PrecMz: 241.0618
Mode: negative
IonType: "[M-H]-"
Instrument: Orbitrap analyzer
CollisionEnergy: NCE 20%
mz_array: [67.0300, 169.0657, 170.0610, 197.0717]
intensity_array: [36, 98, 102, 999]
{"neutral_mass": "242.0691", "formula": "C13H10N2O3", "smiles": "o1c(C(=O)O)c(Cn2cccn2)c2ccccc12"}
